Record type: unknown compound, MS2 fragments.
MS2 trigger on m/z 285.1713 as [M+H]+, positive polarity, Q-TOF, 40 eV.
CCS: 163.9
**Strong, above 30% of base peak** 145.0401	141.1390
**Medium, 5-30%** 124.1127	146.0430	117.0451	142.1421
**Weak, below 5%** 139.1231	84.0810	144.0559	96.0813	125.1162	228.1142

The [M+H]+ assignment implies a neutral mass of 285.1713 - 1.0073 = 284.1640 Da.
10 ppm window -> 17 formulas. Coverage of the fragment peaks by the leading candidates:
C8H22ClFN8 +0.1 ppm, 77%
C16H20N4O +1.1 ppm, 92%
C13H21FN4O2 -2.9 ppm, 34%
C11H20F4N4 +5.7 ppm, 34%
C9H17FN10 +6.5 ppm, 37%
Most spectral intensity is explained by C16H20N4O; it sits at +1.1 ppm with RDBE 9.
Assign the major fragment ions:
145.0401 C8H5N2O+, loss of C8H16N2
141.1390 C8H17N2+, loss of C8H4N2O
139.1231 C8H15N2+, loss of C8H6N2O
124.1127 C8H14N+, loss of C8H7N3O
117.0451 C7H5N2+, loss of C9H16N2O
84.0810 C5H10N+, loss of C11H11N3O
Best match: 3-methyl-2-{1H-pyrrolo[3,2-b]pyridine-3-carbonyl}-octahydropyrrolo[1,2-a]pyrazine (C16H20N4O), SMILES CC1CN2CCCC2CN1C(=O)c1c[nH]c2cccnc12
